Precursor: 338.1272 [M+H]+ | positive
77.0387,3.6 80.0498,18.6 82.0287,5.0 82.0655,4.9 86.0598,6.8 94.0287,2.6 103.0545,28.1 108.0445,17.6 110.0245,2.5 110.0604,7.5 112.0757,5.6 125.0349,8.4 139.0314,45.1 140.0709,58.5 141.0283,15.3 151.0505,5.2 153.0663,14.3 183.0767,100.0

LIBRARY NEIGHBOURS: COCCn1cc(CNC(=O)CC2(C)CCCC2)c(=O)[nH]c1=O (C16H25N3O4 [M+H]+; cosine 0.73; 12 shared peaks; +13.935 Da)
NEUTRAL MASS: 337.1193
FORMULA: C16H20ClN3O3
FRAGMENTS: 183.0767 C8H11N2O3+, 153.0663 C7H9N2O2+, 151.0505 C7H7N2O2+, 139.0314 C8H8Cl+, 125.0349 C5H5N2O2+, 103.0545 C8H7+, 77.0387 C6H5+
DIAGNOSTIC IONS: 77.0387 = phenyl
SMILES: c1(=O)[nH]c(=O)n(CCOC)cc1CNC(C)c1ccccc1Cl
INSTRUMENT: Bruker timsTOF Pro 2
COLLISION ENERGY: 40 eV
CCS: 177.4
